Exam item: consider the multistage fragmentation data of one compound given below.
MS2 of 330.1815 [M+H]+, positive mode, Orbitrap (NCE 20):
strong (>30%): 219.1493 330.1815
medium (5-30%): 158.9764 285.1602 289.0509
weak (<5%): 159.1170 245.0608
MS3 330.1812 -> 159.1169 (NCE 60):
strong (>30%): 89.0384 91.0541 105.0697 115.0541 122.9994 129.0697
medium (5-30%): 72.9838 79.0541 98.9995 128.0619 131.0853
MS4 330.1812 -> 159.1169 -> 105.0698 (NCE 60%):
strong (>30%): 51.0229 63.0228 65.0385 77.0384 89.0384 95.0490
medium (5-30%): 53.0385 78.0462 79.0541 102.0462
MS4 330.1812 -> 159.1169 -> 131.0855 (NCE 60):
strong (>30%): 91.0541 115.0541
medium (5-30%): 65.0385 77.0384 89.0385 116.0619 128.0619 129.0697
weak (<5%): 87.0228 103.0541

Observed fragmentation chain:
C18H24N3O3+ -(C6H9N3O3)-> C12H15+ -(C4H6)-> C8H9+
C18H24N3O3+ -(C6H9N3O3)-> C12H15+ -(C2H4)-> C10H11+
Chemical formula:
C18H23N3O3
Can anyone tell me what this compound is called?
Lenalidomide-C5-NH2
Q: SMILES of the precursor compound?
NCCCCCc1cccc2c1CN(C1CCC(=O)NC1=O)C2=O
